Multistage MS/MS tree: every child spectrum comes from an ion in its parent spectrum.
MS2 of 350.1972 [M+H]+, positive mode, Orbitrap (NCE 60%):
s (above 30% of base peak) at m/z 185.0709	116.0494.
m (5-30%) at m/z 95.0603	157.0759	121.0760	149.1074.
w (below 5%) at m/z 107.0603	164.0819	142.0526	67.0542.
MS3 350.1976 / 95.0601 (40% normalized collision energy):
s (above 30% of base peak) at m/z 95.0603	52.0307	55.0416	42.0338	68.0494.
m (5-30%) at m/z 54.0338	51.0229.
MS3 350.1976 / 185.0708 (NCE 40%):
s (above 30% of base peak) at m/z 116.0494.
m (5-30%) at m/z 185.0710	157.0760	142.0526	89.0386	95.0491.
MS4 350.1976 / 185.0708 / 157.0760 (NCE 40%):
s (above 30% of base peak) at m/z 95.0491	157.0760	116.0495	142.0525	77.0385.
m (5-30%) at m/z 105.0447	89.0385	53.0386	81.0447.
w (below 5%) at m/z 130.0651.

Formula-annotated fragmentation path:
C20H24N5O+, minus C15H17N3O gives C5H7N2+
C20H24N5O+, minus C9H15N3 gives C11H9N2O+, minus CO gives C10H9N2+
Formula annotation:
C20H23N5O
Structure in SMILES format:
Cn1nc(-c2ccccc2)cc1C(=O)N1CCC(c2ccnn2C)CC1
What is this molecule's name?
4-(1-methyl-1H-pyrazol-5-yl)-1-(1-methyl-3-phenyl-1H-pyrazole-5-carbonyl)piperidine
